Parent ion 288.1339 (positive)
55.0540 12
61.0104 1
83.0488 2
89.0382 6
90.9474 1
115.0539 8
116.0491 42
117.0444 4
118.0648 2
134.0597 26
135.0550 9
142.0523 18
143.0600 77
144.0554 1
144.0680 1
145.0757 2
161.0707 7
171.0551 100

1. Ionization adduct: [M+H]+
2. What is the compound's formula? C15H17N3O3
3. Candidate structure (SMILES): CC(NC(=O)c1ccc(-n2cccn2)cc1)C(C)C(=O)O
4. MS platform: Orbitrap ID-X
5. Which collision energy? NCE 60%
